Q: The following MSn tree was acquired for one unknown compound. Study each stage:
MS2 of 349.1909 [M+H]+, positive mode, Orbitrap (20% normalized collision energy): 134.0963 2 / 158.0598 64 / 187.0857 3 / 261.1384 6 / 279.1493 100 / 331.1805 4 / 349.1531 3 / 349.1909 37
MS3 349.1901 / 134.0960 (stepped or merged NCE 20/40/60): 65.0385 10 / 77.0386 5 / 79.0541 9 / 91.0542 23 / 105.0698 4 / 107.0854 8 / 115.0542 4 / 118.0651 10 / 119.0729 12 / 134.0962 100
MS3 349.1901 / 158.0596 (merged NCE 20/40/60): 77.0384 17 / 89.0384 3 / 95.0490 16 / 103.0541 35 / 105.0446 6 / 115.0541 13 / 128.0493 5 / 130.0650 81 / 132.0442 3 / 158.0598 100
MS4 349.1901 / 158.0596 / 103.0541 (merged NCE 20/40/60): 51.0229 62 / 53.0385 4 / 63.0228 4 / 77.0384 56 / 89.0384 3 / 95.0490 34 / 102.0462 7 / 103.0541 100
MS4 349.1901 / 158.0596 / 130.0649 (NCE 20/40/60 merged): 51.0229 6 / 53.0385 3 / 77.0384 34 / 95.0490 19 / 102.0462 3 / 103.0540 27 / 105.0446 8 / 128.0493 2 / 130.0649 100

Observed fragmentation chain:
C22H25N2O2+, minus C13H13NO2 gives C9H12N+
C22H25N2O2+, minus C12H17NO gives C10H8NO+, minus C2HNO gives C8H7+
C22H25N2O2+, minus C12H17NO gives C10H8NO+, minus CO gives C9H8N+
- Formula: C22H24N2O2
- Give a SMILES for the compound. CCCC(=O)N(Cc1cc2ccccc2[nH]c1=O)c1ccc(C)c(C)c1
